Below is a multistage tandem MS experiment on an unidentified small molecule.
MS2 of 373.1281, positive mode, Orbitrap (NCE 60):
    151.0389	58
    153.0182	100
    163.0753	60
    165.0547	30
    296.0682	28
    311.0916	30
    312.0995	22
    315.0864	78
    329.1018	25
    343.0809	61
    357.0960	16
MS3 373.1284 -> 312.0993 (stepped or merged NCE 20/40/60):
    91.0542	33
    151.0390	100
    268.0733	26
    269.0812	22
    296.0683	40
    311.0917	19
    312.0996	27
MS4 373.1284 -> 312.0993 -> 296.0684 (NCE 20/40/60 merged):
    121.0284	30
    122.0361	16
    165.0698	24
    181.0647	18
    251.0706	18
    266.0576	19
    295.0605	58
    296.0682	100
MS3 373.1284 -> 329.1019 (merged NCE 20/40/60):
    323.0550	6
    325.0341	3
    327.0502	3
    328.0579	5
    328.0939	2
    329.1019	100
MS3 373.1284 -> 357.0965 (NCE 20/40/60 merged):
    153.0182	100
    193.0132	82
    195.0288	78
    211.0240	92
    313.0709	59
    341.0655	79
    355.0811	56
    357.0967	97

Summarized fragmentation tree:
C20H21O7+ -(C2H5O2)-> C18H16O5+ -(CH4)-> C17H12O5+
C20H21O7+ -(C2H4O)-> C18H17O6+
C20H21O7+ -(CH4)-> C19H17O7+
Adduct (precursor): [M+H]+. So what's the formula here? C20H20O7. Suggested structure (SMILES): COc1ccc(-c2cc(=O)c3c(OC)c(OC)c(OC)cc3o2)cc1OC. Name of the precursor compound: Sinensetin. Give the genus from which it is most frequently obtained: Citrus.
